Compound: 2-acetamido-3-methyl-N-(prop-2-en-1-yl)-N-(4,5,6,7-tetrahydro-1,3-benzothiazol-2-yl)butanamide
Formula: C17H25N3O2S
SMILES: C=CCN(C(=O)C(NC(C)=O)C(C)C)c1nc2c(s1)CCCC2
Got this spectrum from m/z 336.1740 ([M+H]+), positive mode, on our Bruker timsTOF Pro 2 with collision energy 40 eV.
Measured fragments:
72.0817 (7) C4H10N+
114.0921 (6) C6H12NO+
126.0256 (13)
153.0488 (5) C7H9N2S+
154.0565 (78) C7H10N2S+
195.0956 (100) C10H15N2S+
